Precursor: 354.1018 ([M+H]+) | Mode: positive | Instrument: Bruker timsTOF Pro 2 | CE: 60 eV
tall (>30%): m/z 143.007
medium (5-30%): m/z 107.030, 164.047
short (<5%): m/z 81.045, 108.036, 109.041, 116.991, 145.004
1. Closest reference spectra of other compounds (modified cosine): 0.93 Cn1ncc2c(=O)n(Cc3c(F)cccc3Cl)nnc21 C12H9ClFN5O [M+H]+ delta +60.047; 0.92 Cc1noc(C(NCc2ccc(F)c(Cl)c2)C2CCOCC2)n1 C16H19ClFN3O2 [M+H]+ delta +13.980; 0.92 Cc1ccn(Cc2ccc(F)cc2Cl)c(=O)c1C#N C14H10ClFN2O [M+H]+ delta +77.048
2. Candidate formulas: C16H17ClFN3O3 (+0.8 ppm), C12H19NO11 (-3.6 ppm), C19H16ClN3O2 (+4.0 ppm); 95 CHNOPSFCl formulas within 10 ppm
3. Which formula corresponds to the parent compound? C16H17ClFN3O3
4. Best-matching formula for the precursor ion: C16H18ClFN3O3+
5. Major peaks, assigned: 143.007 C7H5ClF+; 108.036 C7H5F+; 107.030 C7H4F+
6. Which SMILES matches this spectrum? CCCN(Cc1c(F)cccc1Cl)C(=O)c1cc(C(=O)O)nn1C
